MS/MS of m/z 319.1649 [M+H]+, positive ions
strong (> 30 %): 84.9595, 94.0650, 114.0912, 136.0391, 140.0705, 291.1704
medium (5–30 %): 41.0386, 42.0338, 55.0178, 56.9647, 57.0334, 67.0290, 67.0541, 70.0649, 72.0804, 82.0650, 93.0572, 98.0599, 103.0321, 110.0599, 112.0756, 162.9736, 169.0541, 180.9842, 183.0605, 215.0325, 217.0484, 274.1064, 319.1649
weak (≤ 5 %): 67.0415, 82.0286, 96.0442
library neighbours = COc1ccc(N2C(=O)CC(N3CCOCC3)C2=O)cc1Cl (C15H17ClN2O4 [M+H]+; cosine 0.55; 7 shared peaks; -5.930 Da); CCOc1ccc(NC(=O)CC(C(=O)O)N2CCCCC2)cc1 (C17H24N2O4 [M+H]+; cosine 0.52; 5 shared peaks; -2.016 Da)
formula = C17H22N2O4
fragments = 140.0705 C7H10NO2+; 114.0912 C6H12NO+; 94.0650 C6H8N+
rdbe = 8
smiles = CCCOc1ccccc1N1C(=O)CC(N2CCOCC2)C1=O
instrument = Orbitrap ID-X, MSn scans merged into one pseudo-MS2
collision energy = stepped or merged NCE 20/30/40/60
